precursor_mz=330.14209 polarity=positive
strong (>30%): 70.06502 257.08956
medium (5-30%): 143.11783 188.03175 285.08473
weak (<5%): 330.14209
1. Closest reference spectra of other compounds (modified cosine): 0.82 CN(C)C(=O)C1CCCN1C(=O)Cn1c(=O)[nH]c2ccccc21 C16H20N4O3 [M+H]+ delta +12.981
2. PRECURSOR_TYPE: [M+H]+
3. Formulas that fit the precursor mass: C15H18F3N3O2 (-0.9 ppm), C13H23N5OS2 (+1.2 ppm), C8H18F3N9S (-3.0 ppm); 25 CHNOPSFCl formulas within 5 ppm
4. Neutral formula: C15H18F3N3O2
5. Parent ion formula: C15H19F3N3O2+
6. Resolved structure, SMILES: CN(C)C(=O)C1CCCN1C(=O)Cc1cccc(C(F)(F)F)n1
7. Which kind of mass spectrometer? Orbitrap ID-X
8. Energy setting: 20% (normalized)
